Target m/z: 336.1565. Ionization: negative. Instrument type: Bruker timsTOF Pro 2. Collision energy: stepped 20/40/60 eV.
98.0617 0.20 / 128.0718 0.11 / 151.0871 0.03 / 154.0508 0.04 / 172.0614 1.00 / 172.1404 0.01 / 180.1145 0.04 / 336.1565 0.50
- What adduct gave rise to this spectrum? [M-H]-
- Which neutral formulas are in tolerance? C16H23N3O5 (0.0 ppm), C15H29FNO2PS (-0.9 ppm), C16H32ClNS2 (-8.0 ppm), C15H24N5O2P (-8.9 ppm); 37 CHNOPSFCl formulas within 10 ppm
- Elemental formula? C16H23N3O5
- Interpret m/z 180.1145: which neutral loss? C7H8O4
- What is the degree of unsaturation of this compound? 7
- Give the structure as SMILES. C(NC(=O)C1CC(C)C(C(=O)O)O1)c1c(CC)c(CC)n[nH]c1=O
